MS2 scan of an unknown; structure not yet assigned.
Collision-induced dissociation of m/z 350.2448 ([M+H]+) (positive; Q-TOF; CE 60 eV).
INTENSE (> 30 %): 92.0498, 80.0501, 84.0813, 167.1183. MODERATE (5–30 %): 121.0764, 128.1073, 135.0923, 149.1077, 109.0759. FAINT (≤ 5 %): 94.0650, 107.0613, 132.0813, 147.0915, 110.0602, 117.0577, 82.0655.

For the [M+H]+ case the neutral comes to 350.2448 - 1.0073 = 349.2375 Da.
17 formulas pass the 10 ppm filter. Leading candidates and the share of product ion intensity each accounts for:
C19H31N3O3 +2.8 ppm, 100%
C17H28FN7 -4.3 ppm, 83%
C24H31NO -8.7 ppm, 69%
Most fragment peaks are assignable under C19H31N3O3, so it is kept (+2.8 ppm, RDBE 6).
Explaining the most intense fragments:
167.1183 C9H15N2O+, loss of C10H17NO2
121.0764 C7H9N2+, loss of C12H23NO3
92.0498 C6H6N+, loss of C13H26N2O3
84.0813 C5H10N+, loss of C14H22N2O3; tetrahydropyridinium (piperidine type)
80.0501 C5H6N+, loss of C14H26N2O3
Cleavage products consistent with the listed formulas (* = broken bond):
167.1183 *N(CCCO)Cc1ccccn1
121.0764 *CN(*)Cc1ccccn1
92.0498 *Cc1ccccn1
84.0813 *C1CCN(*)CC1
Everything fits tert-butyl 4-[(3-hydroxypropyl)[(pyridin-2-yl)methyl]amino]piperidine-1-carboxylate, C19H31N3O3, SMILES c1(CN(CCCO)C2CCN(C(=O)OC(C)(C)C)CC2)ccccn1.
Remember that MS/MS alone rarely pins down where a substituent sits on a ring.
